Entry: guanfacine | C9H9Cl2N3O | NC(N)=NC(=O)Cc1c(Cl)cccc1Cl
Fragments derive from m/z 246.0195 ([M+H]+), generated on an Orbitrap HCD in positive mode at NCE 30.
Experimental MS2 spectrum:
43.029; 4 / 60.056; 100 / 158.976; 20 / 203.998; 4
